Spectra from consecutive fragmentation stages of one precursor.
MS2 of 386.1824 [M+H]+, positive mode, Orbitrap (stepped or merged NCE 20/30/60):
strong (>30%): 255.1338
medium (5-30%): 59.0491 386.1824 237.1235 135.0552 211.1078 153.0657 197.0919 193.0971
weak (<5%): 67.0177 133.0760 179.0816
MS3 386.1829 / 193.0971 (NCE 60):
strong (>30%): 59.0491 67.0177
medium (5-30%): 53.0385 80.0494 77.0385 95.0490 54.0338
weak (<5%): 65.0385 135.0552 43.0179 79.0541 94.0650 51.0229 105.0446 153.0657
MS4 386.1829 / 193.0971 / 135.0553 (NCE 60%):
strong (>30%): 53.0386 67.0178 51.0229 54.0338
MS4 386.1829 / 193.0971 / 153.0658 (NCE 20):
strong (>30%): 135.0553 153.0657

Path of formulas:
C19H24N5O4+, minus C9H11N3O2 gives C10H13N2O2+, minus C3H6O gives C7H7N2O+
C19H24N5O4+, minus C9H11N3O2 gives C10H13N2O2+, minus C3H4 gives C7H9N2O2+
Question: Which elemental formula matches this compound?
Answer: C19H23N5O4
Question: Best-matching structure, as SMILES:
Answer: COCCn1nc(C(=O)N2CC(=O)Nc3cnccc32)c2c1C(C)OC(C)C2
